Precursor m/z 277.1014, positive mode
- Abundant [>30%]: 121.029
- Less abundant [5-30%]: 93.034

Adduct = [M+H]+
Candidate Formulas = C14H16N2O2S (+3.2 ppm), C19H13FO (-3.3 ppm), C11H14F2N2O4 (+7.1 ppm); 36 CHNOPSFCl formulas within 10 ppm
Formula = C14H16N2O2S
Fragments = 121.029 C7H5O2+; 93.034 C6H5O+
Groups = amide, benzene ring, thiazole
Smiles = c1cc(C(=O)Nc2nccs2)ccc1OCC(C)C
Instrument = Bruker timsTOF Pro 2
Collision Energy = 40 eV
Ccs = 169.8
